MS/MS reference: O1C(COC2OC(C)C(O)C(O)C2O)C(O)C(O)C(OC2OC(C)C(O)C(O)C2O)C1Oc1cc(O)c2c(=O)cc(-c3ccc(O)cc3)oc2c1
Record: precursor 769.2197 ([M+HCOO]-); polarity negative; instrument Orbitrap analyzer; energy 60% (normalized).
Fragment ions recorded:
ProductMz            RelativeIntensity
-----------------------------------------
268.037              8
269.045              100
